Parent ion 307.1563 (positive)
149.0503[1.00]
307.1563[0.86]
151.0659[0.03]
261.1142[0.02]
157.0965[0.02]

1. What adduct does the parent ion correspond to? [M+H-2H2O]+
2. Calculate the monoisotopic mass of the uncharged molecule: 342.1692
3. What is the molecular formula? C18H22N4O3
4. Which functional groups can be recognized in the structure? amide; benzene ring; morpholine; pyrimidine
5. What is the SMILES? Cc1cc(=O)n(CC(=O)N(C)c2ccccc2)c(N2CCOCC2)n1
6. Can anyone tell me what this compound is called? N-METHYL-2-[4-METHYL-2-(MORPHOLIN-4-YL)-6-OXO-1,6-DIHYDROPYRIMIDIN-1-YL]-N-PHENYLACETAMIDE
7. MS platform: Orbitrap ID-X
8. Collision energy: NCE 20%
